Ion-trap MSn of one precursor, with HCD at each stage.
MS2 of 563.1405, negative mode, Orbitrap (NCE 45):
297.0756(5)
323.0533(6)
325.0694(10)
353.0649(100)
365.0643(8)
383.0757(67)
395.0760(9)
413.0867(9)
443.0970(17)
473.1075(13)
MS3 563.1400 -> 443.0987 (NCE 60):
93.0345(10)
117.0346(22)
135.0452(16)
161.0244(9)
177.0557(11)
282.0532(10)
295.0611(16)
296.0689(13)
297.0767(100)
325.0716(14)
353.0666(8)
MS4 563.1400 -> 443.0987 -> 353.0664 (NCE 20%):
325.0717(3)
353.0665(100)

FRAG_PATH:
C26H27O14- -(C4H8O4)-> C22H19O10- -(C3H6O3)-> C19H13O7-
In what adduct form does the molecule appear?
[M-H]-
Top-ranked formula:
C26H28O14
Structure, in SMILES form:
O=c1cc(-c2ccc(O)cc2)oc2c(C3OCC(O)C(O)C3O)c(O)c(C3OC(CO)C(O)C(O)C3O)c(O)c12
Proposed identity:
Schaftoside
Which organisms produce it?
Passiflora incarnata, Vitex polygama, Vitex lucens and 40 more
